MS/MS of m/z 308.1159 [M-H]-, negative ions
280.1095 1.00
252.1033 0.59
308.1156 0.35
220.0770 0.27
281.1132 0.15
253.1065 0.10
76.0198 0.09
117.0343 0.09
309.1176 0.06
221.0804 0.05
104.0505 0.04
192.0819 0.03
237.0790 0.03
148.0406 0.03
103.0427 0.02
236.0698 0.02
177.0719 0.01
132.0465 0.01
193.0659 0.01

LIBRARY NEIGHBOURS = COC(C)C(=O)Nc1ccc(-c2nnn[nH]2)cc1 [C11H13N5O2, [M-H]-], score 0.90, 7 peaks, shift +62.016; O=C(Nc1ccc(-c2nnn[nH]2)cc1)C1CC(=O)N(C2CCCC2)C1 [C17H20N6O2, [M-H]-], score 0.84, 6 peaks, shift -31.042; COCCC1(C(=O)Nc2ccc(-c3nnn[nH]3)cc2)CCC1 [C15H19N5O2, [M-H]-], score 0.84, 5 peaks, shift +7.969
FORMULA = C16H15N5O2
FRAGMENTS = 220.0770 C15H10NO-; 192.0819 C14H10N-; 117.0343 C8H5O-; 104.0505 C7H6N-
RDBE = 12
GROUPS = amide, methoxy, benzene ring
SMILES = COC(C(=O)Nc1ccc(-c2nnn[nH]2)cc1)c1ccccc1
INSTRUMENT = Bruker timsTOF Pro 2
COLLISION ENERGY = stepped 20/40/60 eV
CCS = 185.9
